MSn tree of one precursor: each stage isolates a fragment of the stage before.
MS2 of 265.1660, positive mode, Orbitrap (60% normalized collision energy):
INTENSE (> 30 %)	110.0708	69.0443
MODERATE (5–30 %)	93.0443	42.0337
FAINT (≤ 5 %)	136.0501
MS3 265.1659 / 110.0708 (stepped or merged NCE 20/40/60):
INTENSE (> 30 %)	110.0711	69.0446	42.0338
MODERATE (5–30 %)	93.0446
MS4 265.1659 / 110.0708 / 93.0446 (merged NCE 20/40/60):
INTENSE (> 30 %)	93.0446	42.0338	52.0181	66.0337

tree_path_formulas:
C13H21N4O2+, minus C8H13NO2 gives C5H8N3+, minus H3N gives C5H5N2+
- Which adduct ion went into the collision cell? [M+H]+
- What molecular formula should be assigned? C13H20N4O2
- Elucidated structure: Cc1nccc(NC(=O)NC(C)C2CCOCC2)n1
